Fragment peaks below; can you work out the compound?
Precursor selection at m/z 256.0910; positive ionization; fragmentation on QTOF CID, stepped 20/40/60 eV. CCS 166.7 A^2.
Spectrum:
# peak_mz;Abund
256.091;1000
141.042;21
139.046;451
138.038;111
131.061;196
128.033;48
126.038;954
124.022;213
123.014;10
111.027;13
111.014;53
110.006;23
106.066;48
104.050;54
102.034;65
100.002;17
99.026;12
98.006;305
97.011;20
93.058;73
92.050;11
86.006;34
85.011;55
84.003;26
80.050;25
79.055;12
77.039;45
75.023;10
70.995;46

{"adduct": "[M+H]+", "neutral_mass": "255.0830", "precursor_ion": "C14H14N3S+", "fragments": "139.046 C7H9NS+; 126.038 C6H8NS+; 98.006 C4H4NS+", "diagnostic_ions": "77.039 = phenyl", "formula": "C14H13N3S", "rdbe": "10", "groups": "aniline nitrogen; nitrile; benzene ring; thiazole", "smiles": "N#Cc1ccc(NCc2cnc(C3CC3)s2)cc1"}
